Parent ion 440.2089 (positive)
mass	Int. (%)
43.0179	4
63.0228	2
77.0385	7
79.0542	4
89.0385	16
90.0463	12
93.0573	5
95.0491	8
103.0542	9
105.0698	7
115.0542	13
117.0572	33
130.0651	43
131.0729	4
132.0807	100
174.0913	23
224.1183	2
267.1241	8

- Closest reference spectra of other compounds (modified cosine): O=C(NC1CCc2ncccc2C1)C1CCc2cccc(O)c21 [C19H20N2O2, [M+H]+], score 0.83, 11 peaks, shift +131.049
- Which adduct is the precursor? [M+H]+
- Monoisotopic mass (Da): 439.2008
- Formulas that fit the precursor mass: C26H25N5O2 (+1.8 ppm), C25H30ClN3O2 (-2.3 ppm), C14H29N7O9 (-2.4 ppm), C23H29ClF3N3 (+3.2 ppm), C18H29N7O4S (+3.3 ppm); 62 CHNOPSFCl formulas within 5 ppm
- What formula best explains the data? C26H25N5O2
- Formula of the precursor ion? C26H26N5O2+
- Assign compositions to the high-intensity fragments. 132.0807 C9H10N+, 130.0651 C9H8N+, 117.0572 C8H7N+
- Top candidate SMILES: CC(=O)N1CCC(NC(=O)c2cc(-c3ccccc3)nc3c2c(C)nn3C)c2ccccc21
- MS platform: Orbitrap ID-X, MSn scans merged into one pseudo-MS2
- Energy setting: stepped or merged NCE 20/30/40/60
